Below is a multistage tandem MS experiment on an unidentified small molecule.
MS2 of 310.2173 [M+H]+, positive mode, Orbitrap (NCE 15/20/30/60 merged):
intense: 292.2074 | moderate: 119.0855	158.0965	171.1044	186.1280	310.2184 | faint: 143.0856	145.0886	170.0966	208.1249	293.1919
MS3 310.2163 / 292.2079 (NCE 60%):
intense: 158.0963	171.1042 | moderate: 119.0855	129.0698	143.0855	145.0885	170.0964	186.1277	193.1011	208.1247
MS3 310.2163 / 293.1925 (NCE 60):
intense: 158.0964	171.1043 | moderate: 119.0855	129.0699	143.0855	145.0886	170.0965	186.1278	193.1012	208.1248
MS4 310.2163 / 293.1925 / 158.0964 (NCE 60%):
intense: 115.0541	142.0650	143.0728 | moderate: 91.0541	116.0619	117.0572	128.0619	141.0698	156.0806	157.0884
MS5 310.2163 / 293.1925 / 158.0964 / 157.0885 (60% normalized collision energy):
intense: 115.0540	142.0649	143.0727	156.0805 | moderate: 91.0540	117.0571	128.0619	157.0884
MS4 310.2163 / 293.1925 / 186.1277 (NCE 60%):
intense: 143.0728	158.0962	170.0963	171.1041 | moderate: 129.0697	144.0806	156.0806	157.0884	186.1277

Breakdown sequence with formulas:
C21H28NO+, minus H2O gives C21H26N+
Formula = C21H27NO
Smiles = Cc1cc(C)cc(C(O)(c2cc(C)cc(C)c2)C2CCCN2)c1
